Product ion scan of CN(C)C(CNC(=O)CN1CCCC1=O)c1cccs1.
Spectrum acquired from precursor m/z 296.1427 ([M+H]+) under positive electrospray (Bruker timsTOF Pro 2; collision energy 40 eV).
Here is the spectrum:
<Mz>69.0333 70.0653 98.0605 126.0555</Mz>
<relInt>0.02 0.08 1.00 0.08</relInt>
CCS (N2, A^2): 163.3
